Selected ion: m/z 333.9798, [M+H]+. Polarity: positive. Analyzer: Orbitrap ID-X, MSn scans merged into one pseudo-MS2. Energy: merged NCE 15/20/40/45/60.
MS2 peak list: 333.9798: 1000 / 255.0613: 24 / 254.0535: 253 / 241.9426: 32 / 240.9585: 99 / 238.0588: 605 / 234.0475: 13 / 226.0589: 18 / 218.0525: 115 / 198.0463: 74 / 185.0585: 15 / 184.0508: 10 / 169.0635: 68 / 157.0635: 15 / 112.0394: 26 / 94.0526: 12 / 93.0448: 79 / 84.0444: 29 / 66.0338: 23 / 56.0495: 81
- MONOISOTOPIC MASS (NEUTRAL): 332.9725
- Formula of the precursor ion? C11H8BrF3N3O+
- Elemental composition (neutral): C11H7BrF3N3O
- Does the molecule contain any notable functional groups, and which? pyridine, trifluoromethyl, aryl bromide
- Which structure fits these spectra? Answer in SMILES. c1c(C(F)(F)F)cnc(Nc2ncccc2O)c1Br
